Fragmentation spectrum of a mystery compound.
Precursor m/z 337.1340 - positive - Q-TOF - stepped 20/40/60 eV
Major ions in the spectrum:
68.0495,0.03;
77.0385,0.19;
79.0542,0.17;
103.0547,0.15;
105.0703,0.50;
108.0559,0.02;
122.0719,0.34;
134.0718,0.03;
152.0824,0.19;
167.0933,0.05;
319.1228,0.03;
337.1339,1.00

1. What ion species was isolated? [M+H]+
2. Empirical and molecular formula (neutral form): C15H20N4O3S
3. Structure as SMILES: CCc1ccccc1S(=O)(=O)NCc1nnc(C2CCOC2)[nH]1
4. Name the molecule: 2-ethyl-N-{[5-(oxolan-3-yl)-4H-1,2,4-triazol-3-yl]methyl}benzene-1-sulfonamide
